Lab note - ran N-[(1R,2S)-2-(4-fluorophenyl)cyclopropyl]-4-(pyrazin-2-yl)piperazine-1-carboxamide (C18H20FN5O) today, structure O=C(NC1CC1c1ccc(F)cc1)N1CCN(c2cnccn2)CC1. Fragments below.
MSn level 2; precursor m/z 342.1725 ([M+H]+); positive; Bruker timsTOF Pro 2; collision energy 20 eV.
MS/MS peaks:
>30%: 165.1138 [C8H13N4+] 191.0931 [C9H11N4O+] | 5-30%: 342.1728 [C18H21FN5O+] 122.0719 149.0828 135.0605 [C9H8F+] | <5%: 148.0875
Collision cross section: 173.5
